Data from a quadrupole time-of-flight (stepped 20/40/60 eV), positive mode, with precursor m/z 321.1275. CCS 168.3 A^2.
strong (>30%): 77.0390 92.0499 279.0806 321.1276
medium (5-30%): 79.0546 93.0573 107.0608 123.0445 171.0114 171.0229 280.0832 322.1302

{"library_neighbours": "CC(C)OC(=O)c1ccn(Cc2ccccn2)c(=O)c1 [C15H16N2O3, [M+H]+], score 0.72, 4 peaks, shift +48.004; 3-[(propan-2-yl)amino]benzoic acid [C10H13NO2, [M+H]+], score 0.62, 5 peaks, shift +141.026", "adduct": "[M+H]+", "candidate_formulas": "C11H23F2O6P (+0.6 ppm), C16H20N2O3S (+2.4 ppm), C15H22ClFO4 (+3.6 ppm), C10H21N6O2PS (+5.6 ppm), C13H24N2O3S2 (-8.2 ppm); 56 CHNOPSFCl formulas within 10 ppm", "formula": "C16H20N2O3S", "fragments": "279.0806 C13H15N2O3S+; 107.0608 C6H7N2+; 92.0499 C6H6N+; 79.0546 C6H7+; 77.0390 C6H5+", "diagnostic_ions": "77.0390 = phenyl", "smiles": "S(=O)(=O)(c1ccccc1OC)N(Cc1ccccn1)C(C)C", "name": "2-methoxy-N-(propan-2-yl)-N-[(pyridin-2-yl)methyl]benzene-1-sulfonamide"}
